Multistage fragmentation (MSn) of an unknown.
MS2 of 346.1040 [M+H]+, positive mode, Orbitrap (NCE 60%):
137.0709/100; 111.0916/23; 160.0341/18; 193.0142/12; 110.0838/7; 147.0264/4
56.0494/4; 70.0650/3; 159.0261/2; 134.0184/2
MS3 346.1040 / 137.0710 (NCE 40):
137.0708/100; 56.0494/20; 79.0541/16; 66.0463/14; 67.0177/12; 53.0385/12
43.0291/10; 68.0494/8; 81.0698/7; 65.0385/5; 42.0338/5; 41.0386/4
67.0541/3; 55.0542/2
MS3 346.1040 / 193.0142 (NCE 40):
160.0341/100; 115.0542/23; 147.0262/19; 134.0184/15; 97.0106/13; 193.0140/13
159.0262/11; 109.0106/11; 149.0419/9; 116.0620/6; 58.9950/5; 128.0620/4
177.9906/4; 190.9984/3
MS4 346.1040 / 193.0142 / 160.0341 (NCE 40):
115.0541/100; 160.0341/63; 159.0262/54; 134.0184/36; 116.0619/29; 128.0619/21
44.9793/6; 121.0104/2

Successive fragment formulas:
C17H20N3OS2+, minus C10H11NS2 gives C7H9N2O+
C17H20N3OS2+, minus C7H11N3O gives C10H9S2+, minus HS gives C10H8S+
- Molecular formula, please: C17H19N3OS2
- Top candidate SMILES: Cc1nn(C)c(C)c1C(=O)NCCc1ccc(-c2cccs2)s1
